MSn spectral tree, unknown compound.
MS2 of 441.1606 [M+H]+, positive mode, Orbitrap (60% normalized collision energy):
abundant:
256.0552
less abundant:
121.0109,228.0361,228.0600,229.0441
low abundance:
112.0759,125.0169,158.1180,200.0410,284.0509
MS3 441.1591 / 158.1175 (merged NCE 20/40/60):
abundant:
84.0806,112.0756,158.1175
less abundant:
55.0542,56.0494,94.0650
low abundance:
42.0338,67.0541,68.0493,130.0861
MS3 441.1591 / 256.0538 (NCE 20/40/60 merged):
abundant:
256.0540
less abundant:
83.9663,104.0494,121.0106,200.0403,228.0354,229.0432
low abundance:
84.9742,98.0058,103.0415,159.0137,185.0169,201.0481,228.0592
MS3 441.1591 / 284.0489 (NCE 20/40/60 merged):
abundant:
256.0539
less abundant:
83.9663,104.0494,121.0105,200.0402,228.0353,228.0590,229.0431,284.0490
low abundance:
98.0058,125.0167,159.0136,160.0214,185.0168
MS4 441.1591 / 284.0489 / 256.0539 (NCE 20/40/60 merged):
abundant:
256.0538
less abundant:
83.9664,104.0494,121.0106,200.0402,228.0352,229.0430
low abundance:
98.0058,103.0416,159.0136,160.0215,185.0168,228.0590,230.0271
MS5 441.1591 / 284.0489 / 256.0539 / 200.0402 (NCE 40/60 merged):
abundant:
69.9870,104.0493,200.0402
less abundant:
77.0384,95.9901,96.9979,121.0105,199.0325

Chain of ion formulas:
C22H25N4O4S+, minus C14H9N3O2S gives C8H16NO2+
C22H25N4O4S+, minus C9H15NO3 gives C13H10N3OS+
C22H25N4O4S+, minus C8H15NO2 gives C14H10N3O2S+, minus CO gives C13H10N3OS+
{"formula": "C22H24N4O4S", "smiles": "CCOC(=O)C1CCN(C(=O)Cn2nc(C)c3sc(-c4ccccc4)nc3c2=O)CC1", "name": "ETHYL 1-(2-{7-METHYL-4-OXO-2-PHENYL-4H,5H-[1,3]THIAZOLO[4,5-D]PYRIDAZIN-5-YL}ACETYL)PIPERIDINE-4-CARBOXYLATE"}
